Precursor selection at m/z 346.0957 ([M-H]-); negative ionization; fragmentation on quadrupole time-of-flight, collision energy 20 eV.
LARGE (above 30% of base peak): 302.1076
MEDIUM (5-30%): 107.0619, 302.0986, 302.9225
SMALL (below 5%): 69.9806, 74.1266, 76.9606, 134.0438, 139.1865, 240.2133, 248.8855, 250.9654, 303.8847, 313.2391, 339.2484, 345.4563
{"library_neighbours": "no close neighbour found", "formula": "C17H18ClN3O3", "rdbe": "10", "smiles": "CCC(NC(=O)c1cnn(C2CC2)c1)(C(=O)O)c1ccc(Cl)cc1"}
